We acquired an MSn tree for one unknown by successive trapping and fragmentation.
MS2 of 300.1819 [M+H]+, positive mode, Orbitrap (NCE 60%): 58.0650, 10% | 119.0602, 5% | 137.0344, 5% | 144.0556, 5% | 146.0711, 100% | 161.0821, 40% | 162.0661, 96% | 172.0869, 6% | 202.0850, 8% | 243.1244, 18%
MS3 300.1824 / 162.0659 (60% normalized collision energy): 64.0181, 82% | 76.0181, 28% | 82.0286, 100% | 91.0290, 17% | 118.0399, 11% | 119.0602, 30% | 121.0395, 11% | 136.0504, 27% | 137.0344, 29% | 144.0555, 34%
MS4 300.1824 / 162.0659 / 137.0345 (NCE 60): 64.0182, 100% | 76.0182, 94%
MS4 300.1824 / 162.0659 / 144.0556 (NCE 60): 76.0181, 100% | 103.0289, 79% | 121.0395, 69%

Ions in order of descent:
C16H22N5O+, minus C8H14N2 gives C8H8N3O+, minus H2O gives C8H6N3+
Question: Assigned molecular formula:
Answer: C16H21N5O
Question: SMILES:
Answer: CN1CCN(c2ccc(-c3noc(CC4CC4)n3)cn2)CC1
